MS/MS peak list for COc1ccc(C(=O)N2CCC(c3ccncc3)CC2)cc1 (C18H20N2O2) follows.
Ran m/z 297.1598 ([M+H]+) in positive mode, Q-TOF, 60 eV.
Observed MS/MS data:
1) 77.039   100 <C6H5+>
2) 79.054   7 <C6H7+>
3) 92.026   49 <C6H4O+>
4) 93.058   2 <C6H7N+>
5) 106.066   3 <C7H8N+>
6) 107.049   38 <C7H7O+>
7) 118.065   4 <C8H8N+>
8) 120.081   21 <C8H10N+>
9) 132.080   2 <C9H10N+>
10) 135.045   69 <C8H7O2+>
